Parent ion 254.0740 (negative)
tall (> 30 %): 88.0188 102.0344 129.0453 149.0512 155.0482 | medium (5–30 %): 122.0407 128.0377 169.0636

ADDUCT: [M-H]-
FORMULA: C11H11F2N3O2
SMILES: Cc1cc(C(F)F)c2c(C)nn(CC(=O)O)c2n1
INSTRUMENT: Orbitrap ID-X
COLLISION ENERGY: NCE 60
